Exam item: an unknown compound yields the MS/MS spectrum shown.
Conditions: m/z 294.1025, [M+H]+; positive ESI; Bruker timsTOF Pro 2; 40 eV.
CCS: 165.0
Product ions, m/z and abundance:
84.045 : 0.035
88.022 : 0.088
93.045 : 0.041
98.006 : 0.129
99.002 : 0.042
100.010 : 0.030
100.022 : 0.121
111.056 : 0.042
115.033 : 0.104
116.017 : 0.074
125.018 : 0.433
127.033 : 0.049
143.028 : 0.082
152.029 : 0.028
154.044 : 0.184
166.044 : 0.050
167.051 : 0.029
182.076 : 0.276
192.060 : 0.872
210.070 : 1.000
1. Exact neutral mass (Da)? 293.0946
2. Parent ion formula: C12H16N5O2S+
3. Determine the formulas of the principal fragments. 210.070 C9H12N3OS+, 192.060 C9H10N3S+, 182.076 C8H12N3S+, 166.044 C7H8N3S+, 154.044 C6H8N3S+, 127.033 C5H7N2S+, 125.018 C5H5N2S+, 99.002 C3H3N2S+
4. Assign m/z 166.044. C7H8N3S+
5. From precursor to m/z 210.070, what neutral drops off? C3H4N2O
6. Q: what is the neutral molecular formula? C12H15N5O2S
7. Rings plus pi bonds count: 8
8. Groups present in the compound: alcohol, pyrrolidine
9. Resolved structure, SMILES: Cc1noc(C2CC(O)CN2c2nc(C3CC3)ns2)n1
10. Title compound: (3R,5R)-1-(3-cyclopropyl-1,2,4-thiadiazol-5-yl)-5-(3-methyl-1,2,4-oxadiazol-5-yl)pyrrolidin-3-ol
